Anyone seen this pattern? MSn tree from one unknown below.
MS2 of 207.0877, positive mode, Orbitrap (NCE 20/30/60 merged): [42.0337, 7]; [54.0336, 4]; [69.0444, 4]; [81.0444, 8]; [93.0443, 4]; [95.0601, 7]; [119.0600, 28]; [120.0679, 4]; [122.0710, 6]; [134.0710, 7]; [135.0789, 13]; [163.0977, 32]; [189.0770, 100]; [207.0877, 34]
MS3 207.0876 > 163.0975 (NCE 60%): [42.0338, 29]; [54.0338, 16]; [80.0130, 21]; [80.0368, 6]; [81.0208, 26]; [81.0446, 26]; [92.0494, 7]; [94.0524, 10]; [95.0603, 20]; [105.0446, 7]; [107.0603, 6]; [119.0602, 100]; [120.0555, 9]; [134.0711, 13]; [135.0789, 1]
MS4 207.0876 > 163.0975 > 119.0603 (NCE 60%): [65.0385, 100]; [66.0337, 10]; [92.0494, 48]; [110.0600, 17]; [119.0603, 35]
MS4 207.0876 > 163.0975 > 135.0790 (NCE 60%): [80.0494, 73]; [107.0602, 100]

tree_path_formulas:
C9H11N4O2+ -(CO2)-> C8H11N4+ -(CH4N2)-> C7H7N2+
C9H11N4O2+ -(CO2)-> C8H11N4+ -(CH2N)-> C7H9N3+
Adduct	[M+H]+
Formula	C9H10N4O2
Smiles	n1(C)nc(C)c(C(=O)O)c1-n1cccn1
